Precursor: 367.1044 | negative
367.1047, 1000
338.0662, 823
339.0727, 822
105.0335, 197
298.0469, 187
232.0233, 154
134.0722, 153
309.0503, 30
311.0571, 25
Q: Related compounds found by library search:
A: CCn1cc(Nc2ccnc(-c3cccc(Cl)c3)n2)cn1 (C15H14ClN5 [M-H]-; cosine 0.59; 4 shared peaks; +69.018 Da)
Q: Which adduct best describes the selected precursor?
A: [M-H]-
Q: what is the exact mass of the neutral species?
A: 368.1107
Q: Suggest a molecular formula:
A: C19H17FN4OS
Q: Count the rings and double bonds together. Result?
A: 13
Q: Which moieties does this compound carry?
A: benzene ring; thiophene; pyrazole; pyrimidine; aryl fluoride
Q: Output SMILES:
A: c1(-c2ccc(F)cc2)c(C)sc2nc(Cc3ccn(CC)n3)[nH]c(=O)c12
Q: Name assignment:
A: 2-[(1-ethyl-1H-pyrazol-3-yl)methyl]-5-(4-fluorophenyl)-6-methyl-3H,4H-thieno[2,3-d]pyrimidin-4-one
Q: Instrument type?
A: Bruker timsTOF Pro 2
Q: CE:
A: 40 eV
Q: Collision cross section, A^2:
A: 196.1
